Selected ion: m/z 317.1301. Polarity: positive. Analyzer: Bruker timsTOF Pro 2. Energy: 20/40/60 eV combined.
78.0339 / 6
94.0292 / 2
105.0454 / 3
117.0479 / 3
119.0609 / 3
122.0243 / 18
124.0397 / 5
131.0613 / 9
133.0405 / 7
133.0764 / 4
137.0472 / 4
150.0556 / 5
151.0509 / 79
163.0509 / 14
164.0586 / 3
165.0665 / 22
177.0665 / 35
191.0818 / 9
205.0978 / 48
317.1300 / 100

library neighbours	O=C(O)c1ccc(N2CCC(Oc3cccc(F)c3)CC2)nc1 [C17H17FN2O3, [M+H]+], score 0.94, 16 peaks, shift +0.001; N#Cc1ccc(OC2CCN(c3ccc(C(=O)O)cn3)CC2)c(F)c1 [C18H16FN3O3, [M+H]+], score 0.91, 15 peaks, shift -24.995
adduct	[M+H]+
formula	C17H17FN2O3
fragments	191.0818 C10H11N2O2+, 124.0397 C6H6NO2+, 78.0339 C5H4N+
smiles	c1cc(F)ccc1OC1CCN(c2ccc(C(=O)O)cn2)CC1
